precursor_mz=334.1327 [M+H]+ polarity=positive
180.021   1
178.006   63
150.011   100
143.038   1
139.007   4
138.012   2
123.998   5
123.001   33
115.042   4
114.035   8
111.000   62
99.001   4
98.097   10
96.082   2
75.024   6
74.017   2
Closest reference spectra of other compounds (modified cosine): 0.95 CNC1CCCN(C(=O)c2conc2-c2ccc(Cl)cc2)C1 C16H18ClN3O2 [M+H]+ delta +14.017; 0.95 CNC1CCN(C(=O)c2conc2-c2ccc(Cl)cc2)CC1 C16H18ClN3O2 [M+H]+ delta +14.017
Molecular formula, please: C17H20ClN3O2
Precursor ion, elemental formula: C17H21ClN3O2+
Which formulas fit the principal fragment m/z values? 178.006 C9H5ClNO+; 150.011 C8H5ClN+; 114.035 C8H4N+; 111.000 C6H4Cl+; 98.097 C6H12N+
What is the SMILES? CNCC1CCCN(C(=O)c2conc2-c2ccc(Cl)cc2)C1
Instrument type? Bruker timsTOF Pro 2
Collision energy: 60 eV
